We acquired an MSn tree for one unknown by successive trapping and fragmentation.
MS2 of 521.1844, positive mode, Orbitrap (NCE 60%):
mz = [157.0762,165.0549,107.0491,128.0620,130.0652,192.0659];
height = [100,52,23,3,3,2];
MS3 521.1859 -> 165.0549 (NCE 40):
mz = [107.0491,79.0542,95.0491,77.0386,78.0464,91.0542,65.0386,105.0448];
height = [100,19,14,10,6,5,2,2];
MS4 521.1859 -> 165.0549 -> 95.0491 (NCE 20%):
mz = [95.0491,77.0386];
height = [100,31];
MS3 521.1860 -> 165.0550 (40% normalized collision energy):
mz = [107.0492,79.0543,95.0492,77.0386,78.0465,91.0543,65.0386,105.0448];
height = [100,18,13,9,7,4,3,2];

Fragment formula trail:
C27H29N4O5S+ -(C18H20N4O2S)-> C9H9O3+ -(C3H2O2)-> C6H7O+
1. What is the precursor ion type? [M+H]+
2. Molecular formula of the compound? C27H28N4O5S
3. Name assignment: Taprenepag isopropyl
4. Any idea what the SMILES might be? CC(C)OC(=O)COc1cccc(CN(Cc2ccc(-n3cccn3)cc2)S(=O)(=O)c2cccnc2)c1
